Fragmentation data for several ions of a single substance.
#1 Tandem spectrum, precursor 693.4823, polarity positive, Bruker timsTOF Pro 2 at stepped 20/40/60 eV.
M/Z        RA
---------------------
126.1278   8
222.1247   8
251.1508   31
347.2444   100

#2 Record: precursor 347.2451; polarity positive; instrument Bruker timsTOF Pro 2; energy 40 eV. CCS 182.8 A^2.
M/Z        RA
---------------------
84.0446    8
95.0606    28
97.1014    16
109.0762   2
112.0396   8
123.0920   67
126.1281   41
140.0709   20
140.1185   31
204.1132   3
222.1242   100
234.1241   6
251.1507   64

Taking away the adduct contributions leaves 346.2375 from 693.4823 as [2M+H]+; 346.2378 from 347.2451 as [M+H]+.
- Top-ranked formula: C19H30N4O2
- Label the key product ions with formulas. from the [2M+H]+ precursor, 347.2444 C19H31N4O2+; 251.1508 C12H19N4O2+; 222.1247 C11H16N3O2+; 126.1278 C8H16N+
- Which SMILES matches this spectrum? C(=O)(NCCCc1cn[nH]c1C)C1CC(=O)N(C2CCC(C)CC2)C1
